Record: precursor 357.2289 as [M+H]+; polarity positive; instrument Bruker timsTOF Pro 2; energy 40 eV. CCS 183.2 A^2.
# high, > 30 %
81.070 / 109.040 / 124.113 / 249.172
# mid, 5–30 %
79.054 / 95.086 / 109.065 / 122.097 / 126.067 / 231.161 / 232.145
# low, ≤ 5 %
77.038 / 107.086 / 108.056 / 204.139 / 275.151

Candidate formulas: C11H30FN8O2P (+0.8 ppm), C20H28N4O2 (+1.1 ppm), C15H29ClN8 (+3.5 ppm), C17H34F2O3S (+5.5 ppm), C20H33FO2S (+8.7 ppm); 34 CHNOPSFCl formulas within 10 ppm
Deduce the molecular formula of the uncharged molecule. C20H28N4O2
Molecular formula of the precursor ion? C20H29N4O2+
Functional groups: amide, pyrrolidine, pyrazole
Suggested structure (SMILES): C1(NC(=O)c2ccn(C)n2)CCCC2CN(C(=O)C3CC34CCC4)CC21
